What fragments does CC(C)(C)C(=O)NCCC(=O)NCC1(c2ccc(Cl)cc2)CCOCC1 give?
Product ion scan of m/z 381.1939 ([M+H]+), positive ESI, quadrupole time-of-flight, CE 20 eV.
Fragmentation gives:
# INTENSE, >30%
156.103; 381.196
# MODERATE, 5-30%
226.100; 280.111
# FAINT, <5%
114.092; 363.185
